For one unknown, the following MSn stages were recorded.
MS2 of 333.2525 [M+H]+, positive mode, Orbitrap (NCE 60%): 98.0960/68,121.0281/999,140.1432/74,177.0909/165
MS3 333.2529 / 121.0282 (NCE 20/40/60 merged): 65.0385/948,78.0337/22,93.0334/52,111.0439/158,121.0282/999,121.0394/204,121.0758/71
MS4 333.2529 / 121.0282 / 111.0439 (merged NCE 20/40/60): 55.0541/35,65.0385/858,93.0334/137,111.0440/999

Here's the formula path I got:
C20H33N2O2+, minus C13H28N2 gives C7H5O2+
{"formula": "C20H32N2O2", "smiles": "CCCCOc1ccc(C(=O)NCC2CCN(C(C)C)CC2)cc1"}
